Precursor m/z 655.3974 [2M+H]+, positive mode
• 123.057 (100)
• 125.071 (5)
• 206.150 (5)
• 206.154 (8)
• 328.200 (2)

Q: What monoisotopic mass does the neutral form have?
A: 327.1947
Q: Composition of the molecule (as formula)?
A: C19H25N3O2
Q: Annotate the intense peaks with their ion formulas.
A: 206.154 C13H20NO+, 125.071 C6H9N2O+, 123.057 C6H7N2O+
Q: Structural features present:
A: amide, methoxy, benzene ring, piperidine, pyrazole
Q: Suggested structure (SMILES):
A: Cc1[nH]nc(C(=O)N2CCC(Cc3ccccc3OC)CC2)c1C
Q: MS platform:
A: Bruker timsTOF Pro 2
Q: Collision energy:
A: 60 eV
Q: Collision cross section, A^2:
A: 263.8
